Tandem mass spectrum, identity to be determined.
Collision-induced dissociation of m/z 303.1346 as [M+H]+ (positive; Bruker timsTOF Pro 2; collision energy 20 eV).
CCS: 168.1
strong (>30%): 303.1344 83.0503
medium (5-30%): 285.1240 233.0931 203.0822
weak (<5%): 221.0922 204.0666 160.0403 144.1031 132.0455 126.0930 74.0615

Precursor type [M+H]+; M(neutral) = 303.1346 - 1.0073 = 302.1273 Da.
40 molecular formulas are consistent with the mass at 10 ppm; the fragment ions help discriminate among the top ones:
C9H18N8O2S -0.1 ppm, 99%
C16H18N2O4 +2.2 ppm, 100%
C10H19N6O3P +5.6 ppm, 99%
Top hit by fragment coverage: C16H18N2O4 [+2.2 ppm, RDBE 9]
Which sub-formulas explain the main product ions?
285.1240 C16H17N2O3+, loss of water (H2O)
233.0931 C12H13N2O3+, loss of C4H6O
203.0822 C11H11N2O2+, loss of C5H8O2
144.1031 C7H14NO2+, loss of C9H5NO2
132.0455 C8H6NO+, loss of C8H13NO3
83.0503 C5H7O+, loss of C11H12N2O3
Annotated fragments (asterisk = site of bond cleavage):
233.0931 *CN(CCO*)C(=O)Cc1noc2ccccc12
144.1031 *N1CCOC2(CCOC2)C1
132.0455 *Cc1noc2ccccc12
83.0503 *CC1(*)CCOC1
Candidate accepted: O=C(Cc1noc2ccccc12)N1CCOC2(CCOC2)C1, C16H18N2O4.
